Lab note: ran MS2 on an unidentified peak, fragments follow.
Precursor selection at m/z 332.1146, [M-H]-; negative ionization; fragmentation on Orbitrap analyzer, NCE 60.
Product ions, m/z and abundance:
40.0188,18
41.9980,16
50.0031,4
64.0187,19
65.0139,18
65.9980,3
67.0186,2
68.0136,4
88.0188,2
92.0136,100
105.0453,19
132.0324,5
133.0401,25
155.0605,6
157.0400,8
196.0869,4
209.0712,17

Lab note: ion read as [M-H]-, so M = 332.1146 + 1.0073 = 333.1219 Da.
28 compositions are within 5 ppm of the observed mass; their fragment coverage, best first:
C18H15N5O2 -2.1 ppm, 100%
C9H17FN9O2P -2.4 ppm, 100%
C10H17ClFN9O -3.0 ppm, 98%
C10H19N7O4S -0.1 ppm, 95%
C12H20ClN5O4 +4.5 ppm, 93%
Equal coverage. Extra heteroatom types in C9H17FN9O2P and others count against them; C18H15N5O2 stands (-2.1 ppm, RDBE 14).
Working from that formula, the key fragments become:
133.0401 C7H5N2O-, loss of C11H9N3O
105.0453 C6H5N2-, loss of C12H9N3O2
65.0139 C3HN2-, loss of C15H13N3O2
64.0187 C4H2N-, loss of C14H12N4O2
41.9980 CNO-, loss of C17H14N4O; cyanate
Structure: Cc1ccn(-c2cccc(NC(=O)c3cc(-c4ccoc4)n[nH]3)c2)n1 (C18H15N5O2).
Be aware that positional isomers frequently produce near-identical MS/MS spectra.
